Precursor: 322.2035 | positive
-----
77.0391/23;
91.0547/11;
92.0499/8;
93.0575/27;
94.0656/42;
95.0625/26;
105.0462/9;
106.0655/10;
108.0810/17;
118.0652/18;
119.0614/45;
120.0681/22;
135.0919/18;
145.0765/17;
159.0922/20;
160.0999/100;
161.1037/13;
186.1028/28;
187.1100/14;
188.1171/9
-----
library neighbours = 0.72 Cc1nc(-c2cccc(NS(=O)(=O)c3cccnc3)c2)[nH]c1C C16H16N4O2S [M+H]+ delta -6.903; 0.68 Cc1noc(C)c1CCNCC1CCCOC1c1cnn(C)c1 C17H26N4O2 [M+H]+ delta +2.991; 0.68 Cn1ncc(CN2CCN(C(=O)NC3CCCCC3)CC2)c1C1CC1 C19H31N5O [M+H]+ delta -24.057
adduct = [M+H]+
formula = C19H23N5
fragments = 186.1028 C11H12N3+, 119.0614 C7H7N2+, 95.0625 C5H7N2+, 94.0656 C6H8N+, 93.0575 C6H7N+
diagnostic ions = 77.0391 = phenyl
smiles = Cc1nc(-c2cccc(NCc3cn(C)nc3C3CC3)c2)[nH]c1C
instrument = Bruker timsTOF Pro 2
collision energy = 60 eV
ccs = 176.9
